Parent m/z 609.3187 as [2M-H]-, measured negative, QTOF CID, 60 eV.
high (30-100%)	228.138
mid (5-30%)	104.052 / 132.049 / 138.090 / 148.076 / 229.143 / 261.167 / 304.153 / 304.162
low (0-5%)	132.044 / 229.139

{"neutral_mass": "305.1627", "formula": "C17H23NO4", "fragments": "304.153 C17H22NO4-, 228.138 C15H18NO-, 148.076 C9H10NO-", "smiles": "OC(=O)c1cccc(CNC(=O)CC2CCCC(OC)C2)c1"}
